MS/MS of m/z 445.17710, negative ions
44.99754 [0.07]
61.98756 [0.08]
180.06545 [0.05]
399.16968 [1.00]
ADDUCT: [M+HCOO]-
NEUTRAL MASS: 400.1787
FORMULA: C25H24N2O3
PRECURSOR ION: C26H25N2O5-
GROUPS: amide, methoxy, benzene ring, indole
SMILES: COc1ccc(OCC(=O)NCC(c2ccccc2)c2c[nH]c3ccccc23)cc1
INSTRUMENT: Orbitrap ID-X
COLLISION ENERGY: NCE 15%
